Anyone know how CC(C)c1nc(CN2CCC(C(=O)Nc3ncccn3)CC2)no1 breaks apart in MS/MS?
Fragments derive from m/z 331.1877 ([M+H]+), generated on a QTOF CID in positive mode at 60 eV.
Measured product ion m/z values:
# over 30%
96.081 [C6H10N+] 124.076 [C7H10NO+]
# 5 to 30%
67.054 [C5H7+] 79.029 [C4H3N2+] 81.059 [C5H7N+] 94.065 [C6H8N+] 95.072 [C6H9N+] 96.056 [C4H6N3+] 108.056 [C5H6N3+] 110.098 [C7H12N+]
# up to 5%
136.089 [C7H10N3+] 176.083 [C9H10N3O+]
Collision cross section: 182.3
